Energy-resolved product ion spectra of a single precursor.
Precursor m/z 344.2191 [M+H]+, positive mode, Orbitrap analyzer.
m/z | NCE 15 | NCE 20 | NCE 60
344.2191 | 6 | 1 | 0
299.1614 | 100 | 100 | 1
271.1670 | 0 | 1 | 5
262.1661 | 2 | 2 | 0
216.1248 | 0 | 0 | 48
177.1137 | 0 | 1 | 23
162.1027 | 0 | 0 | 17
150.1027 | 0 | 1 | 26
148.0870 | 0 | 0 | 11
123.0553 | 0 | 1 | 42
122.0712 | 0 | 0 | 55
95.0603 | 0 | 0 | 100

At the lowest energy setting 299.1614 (C15H19N6O+) is the base peak; at the highest, 95.0603 (C5H7N2+) is.
{"formula": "C17H25N7O", "smiles": "CN(C)C(C(=O)N1CCCC(c2ccnc(N)n2)C1)c1cncn1C"}
